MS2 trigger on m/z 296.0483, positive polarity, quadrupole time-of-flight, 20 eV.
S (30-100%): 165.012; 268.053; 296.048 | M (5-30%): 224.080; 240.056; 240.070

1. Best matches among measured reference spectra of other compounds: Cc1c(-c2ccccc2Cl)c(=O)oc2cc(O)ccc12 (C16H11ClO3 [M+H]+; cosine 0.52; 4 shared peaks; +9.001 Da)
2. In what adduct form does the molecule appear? [M+H]+
3. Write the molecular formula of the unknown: C15H9N3O2S
4. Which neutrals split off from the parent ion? CO (carbon monoxide) to 268.053
5. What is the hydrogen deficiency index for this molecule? 13
6. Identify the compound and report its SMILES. O=c1c(=Cc2ccco2)sc2nc(-c3ccccc3)nn12
7. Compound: 5-[(furan-2-yl)methylidene]-2-phenyl-5H,6H-[1,2,4]triazolo[3,2-b][1,3]thiazol-6-one
